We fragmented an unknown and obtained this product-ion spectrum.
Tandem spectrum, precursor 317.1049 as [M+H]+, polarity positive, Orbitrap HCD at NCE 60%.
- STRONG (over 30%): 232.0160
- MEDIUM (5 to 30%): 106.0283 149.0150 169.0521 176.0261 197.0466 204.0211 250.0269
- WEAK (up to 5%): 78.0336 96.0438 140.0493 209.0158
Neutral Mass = 316.0979
Precursor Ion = C17H18ClN2O2+
Fragments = 232.0160 C12H7ClNO2+; 204.0211 C11H7ClNO+; 197.0466 C9H10ClN2O+; 169.0521 C8H10ClN2+; 140.0493 C10H6N+; 106.0283 C6H4NO+
Formula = C17H17ClN2O2
Rdbe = 10
Groups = imide; aniline nitrogen; benzene ring; aryl chloride
Smiles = Cc1ccc(NCN2C(=O)C3C4C=CC(C4)C3C2=O)cc1Cl
